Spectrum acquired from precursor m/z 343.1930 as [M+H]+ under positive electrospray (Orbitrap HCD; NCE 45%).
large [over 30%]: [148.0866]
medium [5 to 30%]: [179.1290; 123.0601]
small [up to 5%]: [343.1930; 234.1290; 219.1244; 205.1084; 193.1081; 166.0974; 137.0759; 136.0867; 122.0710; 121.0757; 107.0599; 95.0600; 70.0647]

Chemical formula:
C19H23FN4O
Q: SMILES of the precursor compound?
Cc1ccc(N2CC(N(C)C(=O)CCc3ccc(F)c(C)c3)C2)nn1
So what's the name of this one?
3-(4-fluoro-3-methylphenyl)-N-methyl-N-[1-(6-methylpyridazin-3-yl)azetidin-3-yl]propanamide
